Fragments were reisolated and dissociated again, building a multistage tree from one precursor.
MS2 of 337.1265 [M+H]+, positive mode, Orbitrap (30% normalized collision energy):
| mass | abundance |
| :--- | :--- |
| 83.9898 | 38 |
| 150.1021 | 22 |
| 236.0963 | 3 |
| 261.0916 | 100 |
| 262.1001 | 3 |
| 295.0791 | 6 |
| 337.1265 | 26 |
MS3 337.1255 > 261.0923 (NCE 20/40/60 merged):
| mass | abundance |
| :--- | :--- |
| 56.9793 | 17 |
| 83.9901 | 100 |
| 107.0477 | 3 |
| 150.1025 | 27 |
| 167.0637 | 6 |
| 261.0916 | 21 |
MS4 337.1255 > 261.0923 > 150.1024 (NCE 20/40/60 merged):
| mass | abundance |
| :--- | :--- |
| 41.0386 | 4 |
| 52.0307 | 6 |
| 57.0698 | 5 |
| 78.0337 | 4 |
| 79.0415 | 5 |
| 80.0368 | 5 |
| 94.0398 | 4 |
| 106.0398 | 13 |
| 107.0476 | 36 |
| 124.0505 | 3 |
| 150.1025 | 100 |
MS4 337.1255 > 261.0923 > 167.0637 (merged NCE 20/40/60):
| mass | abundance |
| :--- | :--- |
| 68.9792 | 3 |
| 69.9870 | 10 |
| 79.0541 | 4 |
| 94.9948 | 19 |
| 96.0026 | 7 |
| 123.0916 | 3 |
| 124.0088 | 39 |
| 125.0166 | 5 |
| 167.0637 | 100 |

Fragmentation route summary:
C14H21N6S2+ -(C3H8S)-> C11H13N6S+
Identify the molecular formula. C14H20N6S2
What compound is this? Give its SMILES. CC(C)Cc1cc(-c2nn3c(CSC(C)C)nnc3s2)n[nH]1
